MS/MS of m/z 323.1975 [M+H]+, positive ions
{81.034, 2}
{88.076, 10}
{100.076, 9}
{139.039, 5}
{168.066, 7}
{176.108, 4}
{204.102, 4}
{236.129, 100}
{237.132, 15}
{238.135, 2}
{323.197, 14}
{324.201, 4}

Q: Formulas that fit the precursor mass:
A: C18H22N6 (-1.2 ppm), C17H26N2O4 (+3.0 ppm), C14H30N2O4S (-7.5 ppm), C12H24F2N6O2 (-8.2 ppm), C13H28FN4O2P (-9.8 ppm); 24 CHNOPSFCl formulas within 10 ppm
Q: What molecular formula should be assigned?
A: C17H26N2O4
Q: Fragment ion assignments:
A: 236.129 C13H18NO3+; 100.076 C5H10NO+; 88.076 C4H10NO+
Q: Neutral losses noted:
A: C4H9NO (morpholine) to 236.129
Q: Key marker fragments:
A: 100.076 = methylene-morpholinium
Q: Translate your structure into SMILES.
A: COCc1ccc(C(=O)N2CCC(C)(N3CCOCC3)CC2)o1
Q: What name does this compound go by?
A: 4-{1-[5-(methoxymethyl)furan-2-carbonyl]-4-methylpiperidin-4-yl}morpholine
Q: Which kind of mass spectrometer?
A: Bruker timsTOF Pro 2
Q: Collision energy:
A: 20 eV
Q: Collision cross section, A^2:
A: 171.1
